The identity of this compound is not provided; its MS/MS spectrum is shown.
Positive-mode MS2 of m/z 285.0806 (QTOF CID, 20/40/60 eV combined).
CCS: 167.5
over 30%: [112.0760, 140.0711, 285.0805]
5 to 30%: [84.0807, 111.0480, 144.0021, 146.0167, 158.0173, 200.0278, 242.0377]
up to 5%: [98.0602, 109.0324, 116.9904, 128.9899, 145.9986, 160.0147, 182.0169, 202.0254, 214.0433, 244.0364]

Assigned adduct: [M+H]+. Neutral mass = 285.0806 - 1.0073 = 284.0733 Da.
Taking C13H14ClFN2O2 from the 40 candidates at 10 ppm (+1.9 ppm error, RDBE 7).
Product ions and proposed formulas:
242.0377 C11H10ClFNO2+, loss of C2H5N
200.0278 C9H8ClFNO+, loss of C4H7NO
144.0021 C6H4ClFN+, loss of C7H11NO2
140.0711 C7H10NO2+, loss of C6H5ClFN
112.0760 C6H10NO+, loss of C7H5ClFNO
111.0480 C6H6FN+, loss of C7H9ClNO2
84.0807 C5H10N+, loss of C8H5ClFNO2; tetrahydropyridinium (piperidine type)
These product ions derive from CN1CC(C(=O)Nc2ccc(F)c(Cl)c2)CCC1=O, molecular formula C13H14ClFN2O2.
